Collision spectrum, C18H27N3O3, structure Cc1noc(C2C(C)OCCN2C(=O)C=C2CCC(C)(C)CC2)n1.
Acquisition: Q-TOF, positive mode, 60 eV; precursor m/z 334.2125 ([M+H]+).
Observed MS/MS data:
77.039 7 C6H5+
79.055 30 C6H7+
81.034 16 C5H5O+
81.071 100 C6H9+
82.065 3 C5H8N+
91.055 20 C7H7+
93.070 4 C7H9+
95.049 2 C6H7O+
95.086 15 C7H11+
100.076 27 C5H10NO+
105.071 12 C8H9+
107.087 43 C8H11+
109.102 10 C8H13+
123.118 16 C9H15+
133.102 2 C10H13+
151.113 18 C10H15O+
CCS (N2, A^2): 184.3
